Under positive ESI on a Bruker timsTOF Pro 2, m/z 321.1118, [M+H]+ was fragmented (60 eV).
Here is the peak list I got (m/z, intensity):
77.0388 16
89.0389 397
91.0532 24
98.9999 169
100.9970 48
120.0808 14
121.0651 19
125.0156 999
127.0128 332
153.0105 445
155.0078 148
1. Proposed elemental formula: C15H17ClN4O2
2. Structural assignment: Cc1ccc(C(=O)N2CCCCC2c2nc(=O)[nH][nH]2)c(Cl)c1
